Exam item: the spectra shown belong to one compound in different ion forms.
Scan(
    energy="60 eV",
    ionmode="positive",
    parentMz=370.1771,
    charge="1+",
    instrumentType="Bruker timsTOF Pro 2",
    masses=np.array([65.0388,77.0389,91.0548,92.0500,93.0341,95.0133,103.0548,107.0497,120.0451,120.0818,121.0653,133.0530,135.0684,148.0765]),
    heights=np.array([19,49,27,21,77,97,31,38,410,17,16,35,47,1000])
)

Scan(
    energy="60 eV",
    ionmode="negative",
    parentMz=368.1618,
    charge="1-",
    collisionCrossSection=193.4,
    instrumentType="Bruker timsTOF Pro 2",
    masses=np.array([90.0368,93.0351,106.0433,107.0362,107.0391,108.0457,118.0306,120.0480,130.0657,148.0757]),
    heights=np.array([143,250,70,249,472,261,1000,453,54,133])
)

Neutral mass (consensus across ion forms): 369.1698 from 370.1771 as [M+H]+, 369.1691 from 368.1618 as [M-H]-
Q: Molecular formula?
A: C20H23N3O4
Q: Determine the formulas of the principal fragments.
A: from the [M+H]+ precursor, 148.0765 C9H10NO+, 120.0451 C7H6NO+, 95.0133 C5H3O2+, 93.0341 C6H5O+, 77.0389 C6H5+
Q: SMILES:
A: O=C(CN1CCOc2ccccc21)NC1CCN(C(=O)c2ccco2)CC1
Q: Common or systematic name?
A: 2-(3,4-dihydro-2H-1,4-benzoxazin-4-yl)-N-[1-(furan-2-carbonyl)piperidin-4-yl]acetamide
